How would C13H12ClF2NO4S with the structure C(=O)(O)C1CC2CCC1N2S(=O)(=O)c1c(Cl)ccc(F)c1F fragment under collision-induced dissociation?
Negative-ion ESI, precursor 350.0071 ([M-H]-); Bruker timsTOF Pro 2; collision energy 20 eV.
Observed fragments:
143.979 (25) | 223.963 (11) | 330.002 (100) | 350.008 (46)
Collision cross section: 171.9
